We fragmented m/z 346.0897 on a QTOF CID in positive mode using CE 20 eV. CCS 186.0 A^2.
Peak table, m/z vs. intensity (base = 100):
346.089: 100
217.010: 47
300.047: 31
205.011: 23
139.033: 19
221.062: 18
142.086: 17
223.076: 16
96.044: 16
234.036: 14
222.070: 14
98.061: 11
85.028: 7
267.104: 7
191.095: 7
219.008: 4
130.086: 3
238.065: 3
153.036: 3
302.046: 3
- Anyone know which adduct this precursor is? [M+H]+
- Which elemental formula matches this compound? C13H19N3O4S2
- Moieties: amide; aniline nitrogen; sulfonamide; thiazole
- Structure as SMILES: CCOC1CC1C(=O)N1CCc2nc(NS(C)(=O)=O)sc2C1
